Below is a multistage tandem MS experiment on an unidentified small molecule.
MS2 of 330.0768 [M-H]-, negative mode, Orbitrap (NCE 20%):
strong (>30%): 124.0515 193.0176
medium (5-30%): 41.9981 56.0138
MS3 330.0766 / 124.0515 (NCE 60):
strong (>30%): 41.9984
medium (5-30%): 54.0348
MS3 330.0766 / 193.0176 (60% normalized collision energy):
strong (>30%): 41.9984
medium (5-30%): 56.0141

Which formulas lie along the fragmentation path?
C15H13ClN5O2-, minus C10H7ClN2O gives C5H6N3O-
C15H13ClN5O2-, minus C6H7N3O gives C9H6ClN2O-
FORMULA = C15H14ClN5O2
SMILES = Cn1nccc1C(=O)NCCc1nc(-c2cccc(Cl)c2)no1
